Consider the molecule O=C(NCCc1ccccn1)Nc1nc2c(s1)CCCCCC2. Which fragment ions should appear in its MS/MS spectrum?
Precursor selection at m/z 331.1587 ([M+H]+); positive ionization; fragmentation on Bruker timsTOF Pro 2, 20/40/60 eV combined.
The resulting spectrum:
79.0550 2
94.0658 4 C6H8N+
106.0658 28 C7H8N+
123.0923 40 C7H11N2+
138.9966 6 C5H3N2OS+
149.0715 5 C8H9N2O+
153.0122 2 C6H5N2OS+
183.0956 13 C9H15N2S+
209.0750 100 C10H13N2OS+
